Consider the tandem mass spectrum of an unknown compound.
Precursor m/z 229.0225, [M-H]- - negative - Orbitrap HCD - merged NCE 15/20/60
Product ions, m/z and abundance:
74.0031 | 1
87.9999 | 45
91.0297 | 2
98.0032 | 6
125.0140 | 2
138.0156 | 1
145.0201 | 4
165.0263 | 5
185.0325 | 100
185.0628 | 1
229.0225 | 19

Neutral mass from [M-H]-: 229.0225 + 1.0073 = 230.0298 Da.
Got 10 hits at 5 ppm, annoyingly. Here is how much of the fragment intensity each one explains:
C9H5F3N2O2 -2.3 ppm, 98%
C12H4F2N2O +2.6 ppm, 39%
C5H11ClN2O6 -3.4 ppm, 60%
m/z 98.0032 is explained by C9H5F3N2O2 as C7N-; no subformula of C5H11ClN2O6 matches it.
Fragment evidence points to C9H5F3N2O2; deviation -2.3 ppm, 7 rings plus double bonds.
The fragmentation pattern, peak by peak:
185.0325 C8H4F3N2-, loss of carbon dioxide (CO2)
165.0263 C8H3F2N2-, loss of CHFO2
145.0201 C8H2FN2-, loss of CH2F2O2
98.0032 C7N-, loss of C2H4F3NO2
Which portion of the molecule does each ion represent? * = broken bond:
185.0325 *c1ccc2nc(C(F)(F)F)cn2c1
With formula C9H5F3N2O2, the structure that explains the spectrum is O=C(O)c1ccc2nc(C(F)(F)F)cn2c1.
